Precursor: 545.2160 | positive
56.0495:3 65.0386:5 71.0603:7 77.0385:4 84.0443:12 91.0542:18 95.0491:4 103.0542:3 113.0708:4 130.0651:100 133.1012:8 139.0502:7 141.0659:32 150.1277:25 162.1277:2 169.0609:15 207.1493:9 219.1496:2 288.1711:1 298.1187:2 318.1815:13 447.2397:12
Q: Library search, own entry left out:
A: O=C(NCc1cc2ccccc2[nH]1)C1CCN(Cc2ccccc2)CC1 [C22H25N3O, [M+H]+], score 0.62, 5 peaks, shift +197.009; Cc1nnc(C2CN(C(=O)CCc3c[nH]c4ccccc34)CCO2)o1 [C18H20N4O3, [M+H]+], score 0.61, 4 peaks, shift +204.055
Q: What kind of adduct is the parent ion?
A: [M+H]+
Q: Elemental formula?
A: C26H33N4O7P
Q: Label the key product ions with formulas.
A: 447.2397 C26H31N4O3+; 318.1815 C17H24N3O3+; 207.1493 C12H19N2O+; 150.1277 C10H16N+; 141.0659 C6H9N2O2+; 130.0651 C9H8N+; 91.0542 C7H7+; 84.0443 C4H6NO+
Q: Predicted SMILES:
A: O=C(CNC(=O)C(COP(=O)(O)O)NC(=O)CCc1c[nH]c2ccccc12)NCCCCc1ccccc1
Q: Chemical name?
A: BRCA1-IN-2
Q: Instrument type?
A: Orbitrap ID-X, MSn scans merged into one pseudo-MS2
Q: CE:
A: merged NCE 15/20/40/60
